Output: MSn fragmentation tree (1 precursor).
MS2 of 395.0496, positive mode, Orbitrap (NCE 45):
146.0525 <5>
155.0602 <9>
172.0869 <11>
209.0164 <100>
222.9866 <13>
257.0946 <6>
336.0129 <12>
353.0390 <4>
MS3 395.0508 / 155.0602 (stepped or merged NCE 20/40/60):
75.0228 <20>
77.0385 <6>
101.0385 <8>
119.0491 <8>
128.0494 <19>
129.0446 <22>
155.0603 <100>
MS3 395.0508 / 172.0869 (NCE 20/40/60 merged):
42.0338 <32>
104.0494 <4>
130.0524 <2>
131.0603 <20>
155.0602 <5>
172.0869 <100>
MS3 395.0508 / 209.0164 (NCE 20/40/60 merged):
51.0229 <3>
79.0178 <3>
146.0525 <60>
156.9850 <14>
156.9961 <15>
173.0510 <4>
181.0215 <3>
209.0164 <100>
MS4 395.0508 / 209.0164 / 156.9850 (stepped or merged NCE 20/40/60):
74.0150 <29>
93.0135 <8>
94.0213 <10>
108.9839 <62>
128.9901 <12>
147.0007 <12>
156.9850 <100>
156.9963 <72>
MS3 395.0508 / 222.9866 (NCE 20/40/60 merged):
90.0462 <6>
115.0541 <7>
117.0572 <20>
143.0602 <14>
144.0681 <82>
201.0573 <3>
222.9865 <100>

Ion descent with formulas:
C19H16BrN4O+, minus C9H9BrN2O gives C10H7N2+
C19H16BrN4O+, minus C9H6BrNO gives C10H10N3+
C19H16BrN4O+, minus C10H8N2O gives C9H8BrN2+
adduct	[M+H]+
formula	C19H15BrN4O
smiles	CC(=O)N1N=C(c2ccc(Br)cc2)CC1c1ccc2nccnc2c1
